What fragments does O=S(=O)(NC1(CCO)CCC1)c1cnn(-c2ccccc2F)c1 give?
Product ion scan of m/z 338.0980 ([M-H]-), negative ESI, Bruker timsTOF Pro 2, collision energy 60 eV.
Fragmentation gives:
# m/z  интенсивность  отнесение
110.0409  13
113.0278  2
133.0347  3  C5H9O2S-
134.0414  5
139.0300  3  C9H3N2-
141.0460  41  C9H5N2-
154.0539  3
159.0362  100  C9H4FN2-
161.0519  5  C9H6FN2-
169.0771  2
CCS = 179.8
